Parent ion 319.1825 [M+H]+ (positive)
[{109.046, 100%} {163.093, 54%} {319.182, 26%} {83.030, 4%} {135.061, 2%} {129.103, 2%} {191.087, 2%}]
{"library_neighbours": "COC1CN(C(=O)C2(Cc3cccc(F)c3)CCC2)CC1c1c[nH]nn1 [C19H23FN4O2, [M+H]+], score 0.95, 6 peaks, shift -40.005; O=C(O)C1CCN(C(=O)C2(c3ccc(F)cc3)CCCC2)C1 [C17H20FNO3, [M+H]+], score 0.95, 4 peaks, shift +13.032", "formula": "C18H23FN2O2", "precursor_ion": "C18H24FN2O2+", "fragments": "163.093 C11H12F+, 109.046 C7H6F+", "smiles": "C1(C)CN(C(=O)C2(Cc3cccc(F)c3)CCC2)CC1C(N)=O", "instrument": "Bruker timsTOF Pro 2", "collision_energy": "20/40/60 eV combined", "ccs": "169.6"}
